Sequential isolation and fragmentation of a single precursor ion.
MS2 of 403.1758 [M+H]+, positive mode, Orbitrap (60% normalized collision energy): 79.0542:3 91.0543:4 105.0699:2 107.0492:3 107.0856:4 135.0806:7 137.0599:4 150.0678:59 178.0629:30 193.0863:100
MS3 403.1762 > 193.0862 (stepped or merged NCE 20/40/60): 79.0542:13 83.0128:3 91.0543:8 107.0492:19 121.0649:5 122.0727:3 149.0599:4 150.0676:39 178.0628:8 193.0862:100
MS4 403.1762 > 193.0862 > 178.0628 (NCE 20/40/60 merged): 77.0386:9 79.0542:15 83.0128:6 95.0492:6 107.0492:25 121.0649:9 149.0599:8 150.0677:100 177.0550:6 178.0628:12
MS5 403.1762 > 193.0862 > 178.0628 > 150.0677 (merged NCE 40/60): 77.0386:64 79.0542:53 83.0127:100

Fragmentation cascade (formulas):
C22H27O7+ -(C11H14O4)-> C11H13O3+ -(CH3)-> C10H10O3+ -(CO)-> C9H10O2+
FORMULA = C22H26O7
CLASS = Phenylpropanoids and polyketides / Depsides and depsidones
SMILES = COc1c(C)c(O)c(C)c(C)c1C(=O)Oc1c(C)c(C)c(C(=O)O)c(OC)c1C
